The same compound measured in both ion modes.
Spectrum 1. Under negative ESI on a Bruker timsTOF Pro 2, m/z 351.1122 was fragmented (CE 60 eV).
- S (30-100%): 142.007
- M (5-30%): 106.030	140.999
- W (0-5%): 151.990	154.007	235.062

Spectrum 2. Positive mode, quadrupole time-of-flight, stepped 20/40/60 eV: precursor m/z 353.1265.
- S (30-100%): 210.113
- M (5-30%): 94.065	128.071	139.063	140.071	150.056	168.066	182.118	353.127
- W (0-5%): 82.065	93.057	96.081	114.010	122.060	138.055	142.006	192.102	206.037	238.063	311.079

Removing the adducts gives 352.1195 from 351.1122 as [M-H]-, 352.1192 from 353.1265 as [M+H]+.
Empirical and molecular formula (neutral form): C17H21ClN2O4. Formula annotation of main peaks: from the [M+H]+ precursor, 210.113 C11H16NO3+, 168.066 C8H10NO3+, 150.056 C8H8NO2+, 140.071 C7H10NO2+, 94.065 C6H8N+. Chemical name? N-(5-chloro-2-hydroxyphenyl)-1-(5-methyl-2-oxooxolan-3-yl)piperidine-4-carboxamide. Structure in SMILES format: CC1CC(N2CCC(C(=O)Nc3cc(Cl)ccc3O)CC2)C(=O)O1.
